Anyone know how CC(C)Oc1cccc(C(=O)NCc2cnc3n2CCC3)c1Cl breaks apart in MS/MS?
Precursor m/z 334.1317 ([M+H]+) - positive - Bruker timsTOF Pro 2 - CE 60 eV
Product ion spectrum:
m/z | Intensität
68.050 | 3
93.045 | 3
94.053 | 5
94.066 | 12
99.000 | 19
104.050 | 2
109.064 | 3
109.076 | 21
121.076 | 100
126.995 | 5
136.087 | 25
154.990 | 32
